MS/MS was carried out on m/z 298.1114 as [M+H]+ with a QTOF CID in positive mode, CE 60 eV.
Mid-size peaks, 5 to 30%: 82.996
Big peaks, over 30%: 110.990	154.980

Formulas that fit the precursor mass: C14H19NO4S (+2.2 ppm), C9H14F3N5O3 (-2.5 ppm), C14H16FNO5 (+9.7 ppm); 30 CHNOPSFCl formulas within 10 ppm. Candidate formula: C14H19NO4S. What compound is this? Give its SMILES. CC(C)COC1CCN(C(=O)c2ccc(C(=O)O)s2)C1.
